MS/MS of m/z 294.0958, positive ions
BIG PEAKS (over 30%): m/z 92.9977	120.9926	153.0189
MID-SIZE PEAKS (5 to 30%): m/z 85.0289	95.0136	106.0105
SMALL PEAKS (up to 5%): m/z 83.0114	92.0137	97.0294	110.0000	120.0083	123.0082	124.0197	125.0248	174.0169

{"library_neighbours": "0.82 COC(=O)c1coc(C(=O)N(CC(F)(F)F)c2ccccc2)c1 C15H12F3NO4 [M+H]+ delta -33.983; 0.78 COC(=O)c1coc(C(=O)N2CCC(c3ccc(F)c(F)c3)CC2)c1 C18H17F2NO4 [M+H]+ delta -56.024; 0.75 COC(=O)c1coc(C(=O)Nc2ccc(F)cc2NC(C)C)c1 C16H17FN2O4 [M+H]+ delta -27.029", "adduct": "[M+H]+", "neutral_mass": "293.0875", "candidate_formulas": "C9H16ClN5O4 (-1.9 ppm), C12H14F3NO4 (+3.5 ppm), C8H13F2N7OS (+5.1 ppm), C7H15ClF3N5O2 (+6.4 ppm), C9H18F3NO4S (-8.0 ppm); 36 CHNOPSFCl formulas within 10 ppm", "formula": "C12H14F3NO4", "smiles": "COC(=O)c1coc(C(=O)N(CC(F)(F)F)C(C)C)c1", "instrument": "Bruker timsTOF Pro 2", "collision_energy": "60 eV"}
